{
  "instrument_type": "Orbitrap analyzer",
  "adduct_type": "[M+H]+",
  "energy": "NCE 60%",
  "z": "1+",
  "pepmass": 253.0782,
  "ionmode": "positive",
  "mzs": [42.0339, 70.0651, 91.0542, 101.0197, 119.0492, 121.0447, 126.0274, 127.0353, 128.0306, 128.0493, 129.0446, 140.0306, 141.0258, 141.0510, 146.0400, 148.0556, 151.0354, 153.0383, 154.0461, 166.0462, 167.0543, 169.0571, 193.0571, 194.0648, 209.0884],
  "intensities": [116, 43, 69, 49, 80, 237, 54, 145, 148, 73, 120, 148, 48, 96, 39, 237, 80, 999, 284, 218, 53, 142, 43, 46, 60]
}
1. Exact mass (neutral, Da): 252.0710
2. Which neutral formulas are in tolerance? C12H10F2N2O2 (-0.4 ppm), C7H16N4O2S2 (-2.2 ppm), C15H12N2S (-4.7 ppm), C9H11F3N2O3 (-5.0 ppm); 13 CHNOPSFCl formulas within 5 ppm
3. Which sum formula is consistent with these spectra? C12H10F2N2O2
4. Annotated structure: Cc1nn(-c2ccc(F)cc2F)c(C)c1C(=O)O
